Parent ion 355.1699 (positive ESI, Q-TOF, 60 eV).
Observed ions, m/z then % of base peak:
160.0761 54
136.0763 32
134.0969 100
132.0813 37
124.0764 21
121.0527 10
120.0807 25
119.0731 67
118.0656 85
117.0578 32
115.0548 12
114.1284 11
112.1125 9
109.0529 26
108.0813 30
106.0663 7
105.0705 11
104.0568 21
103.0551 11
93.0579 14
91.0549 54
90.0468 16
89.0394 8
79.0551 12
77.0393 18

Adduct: [M+H]+
Neutral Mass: 354.1613
Diagnostic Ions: 91.0549 = benzyl/tropylium, 77.0393 = phenyl
Formula: C17H26N2O4S
Smiles: CCC1CCN(S(=O)(=O)N(C)c2cccc(CCC(=O)O)c2)CC1
